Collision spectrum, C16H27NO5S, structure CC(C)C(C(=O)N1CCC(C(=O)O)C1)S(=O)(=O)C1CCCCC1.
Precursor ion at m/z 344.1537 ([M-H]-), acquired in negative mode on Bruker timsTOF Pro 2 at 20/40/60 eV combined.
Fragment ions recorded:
**above 30% of base peak** 114.0563 [C5H8NO2-] 121.0334 [C4H9O2S-] 344.1543 [C16H26NO5S-]
**5-30%** 63.9632 [O2S-] 105.0020 [C3H5O2S-] 203.1121 [C10H19O2S-]
CCS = 177.0
